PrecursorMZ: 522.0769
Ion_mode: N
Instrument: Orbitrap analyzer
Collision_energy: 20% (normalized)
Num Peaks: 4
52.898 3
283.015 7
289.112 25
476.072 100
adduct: [M+HCOO]-
candidate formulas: C21H21Cl2N5O2S (-1.3 ppm), C17H19ClF2N5O5P (+1.4 ppm), C19H19F3NO8P (-2.8 ppm), C14H11F4N9O6 (+3.9 ppm), C17H19ClF6N3O2P (-4.3 ppm); 213 CHNOPSFCl formulas within 5 ppm
formula: C21H21Cl2N5O2S
fragments: 476.072 C21H20Cl2N5O2S-
neutral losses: CH2O2 (formic acid from the adduct) to 476.072
groups: amide, thioether, benzene ring, aryl chloride
smiles: CC(NC(=O)CSc1nnc(CC(=O)Nc2ccc(Cl)c(Cl)c2)n1C)c1ccccc1
